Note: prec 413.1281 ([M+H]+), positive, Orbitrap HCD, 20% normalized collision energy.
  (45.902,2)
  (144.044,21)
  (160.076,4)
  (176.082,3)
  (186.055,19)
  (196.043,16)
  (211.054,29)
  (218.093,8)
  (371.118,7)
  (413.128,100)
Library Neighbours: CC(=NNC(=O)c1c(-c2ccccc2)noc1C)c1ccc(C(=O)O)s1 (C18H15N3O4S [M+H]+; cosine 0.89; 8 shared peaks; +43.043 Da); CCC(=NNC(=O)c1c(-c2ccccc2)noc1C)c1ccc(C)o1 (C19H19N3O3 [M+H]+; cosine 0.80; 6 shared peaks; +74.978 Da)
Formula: C20H20N4O4S
Fragments: 371.118 C18H19N4O3S+, 211.054 C9H11N2O2S+, 196.043 C9H10NO2S+, 186.055 C11H8NO2+, 176.082 C9H10N3O+, 160.076 C10H10NO+, 144.044 C9H6NO+
Smiles: CC(=NNC(=O)c1c(-c2ccccc2)noc1C)c1ccc(NS(C)(=O)=O)cc1
